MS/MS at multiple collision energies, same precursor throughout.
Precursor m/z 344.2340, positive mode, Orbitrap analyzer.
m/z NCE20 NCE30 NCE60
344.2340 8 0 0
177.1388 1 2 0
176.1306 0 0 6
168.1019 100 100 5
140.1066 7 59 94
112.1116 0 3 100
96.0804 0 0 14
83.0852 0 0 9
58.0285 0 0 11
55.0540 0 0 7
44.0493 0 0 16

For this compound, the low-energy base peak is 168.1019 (C9H14NO2+) and the high-energy base peak is 112.1116 (C7H14N+).
Adduct	[M+H]+
Fragments	168.1019 C9H14NO2+, 140.1066 C8H14NO+, 112.1116 C7H14N+, 96.0804 C6H10N+, 58.0285 C2H4NO+, 44.0493 C2H6N+
Formula	C20H29N3O2
Smiles	O=C1CCCCCCN1CC(=O)N1CCCCCC1c1ccncc1
